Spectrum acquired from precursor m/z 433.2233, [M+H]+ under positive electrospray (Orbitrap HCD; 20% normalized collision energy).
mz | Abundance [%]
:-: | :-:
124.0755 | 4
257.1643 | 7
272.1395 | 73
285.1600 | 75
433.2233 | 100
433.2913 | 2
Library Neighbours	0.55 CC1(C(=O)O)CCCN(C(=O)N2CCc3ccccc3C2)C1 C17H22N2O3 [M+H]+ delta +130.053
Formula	C25H28N4O3
Fragments	272.1395 C15H18N3O2+, 257.1643 C16H21N2O+, 124.0755 C7H10NO+
Smiles	COc1ccc(-c2noc(C3CCN(CC(=O)Nc4ccc5c(c4)CCC5)CC3)n2)cc1
